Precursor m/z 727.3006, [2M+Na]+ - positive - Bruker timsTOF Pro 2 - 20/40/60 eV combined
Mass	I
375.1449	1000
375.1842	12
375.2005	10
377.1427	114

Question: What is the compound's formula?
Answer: C18H25ClN2O3
